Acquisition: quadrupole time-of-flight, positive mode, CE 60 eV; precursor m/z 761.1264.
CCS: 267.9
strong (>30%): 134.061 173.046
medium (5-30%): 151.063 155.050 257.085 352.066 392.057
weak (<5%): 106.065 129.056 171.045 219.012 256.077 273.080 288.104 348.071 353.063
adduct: [2M+Na]+
formula: C16H16FNO6S
fragments: 134.061 C8H8NO+
rdbe: 9
groups: carboxylic acid; methoxy; aniline nitrogen; sulfonamide; benzene ring; aryl fluoride
name: 2-(2-fluoro-4,5-dimethoxybenzenesulfonamido)-3-methylbenzoic acid
smiles: COc1cc(F)c(S(=O)(=O)Nc2c(C)cccc2C(=O)O)cc1OC
